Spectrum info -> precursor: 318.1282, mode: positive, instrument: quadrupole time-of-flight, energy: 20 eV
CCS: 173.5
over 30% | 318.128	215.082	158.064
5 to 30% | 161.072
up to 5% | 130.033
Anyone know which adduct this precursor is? [M+H]+
Monoisotopic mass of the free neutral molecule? 317.1198
Possible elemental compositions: C9H19N9S2 (+1.4 ppm), C16H19N3O2S (+3.5 ppm), C14H21FNO4P (+5.4 ppm), C11H20ClN7S (+6.2 ppm), C9H20FN3O8 (-7.9 ppm); 49 CHNOPSFCl formulas within 10 ppm
Determine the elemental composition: C16H19N3O2S
Putative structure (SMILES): Cc1nc2ccccc2c(=O)n1CCC(=O)N1CCSCC1
What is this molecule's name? 2-methyl-3-[3-oxo-3-(thiomorpholin-4-yl)propyl]-3,4-dihydroquinazolin-4-one
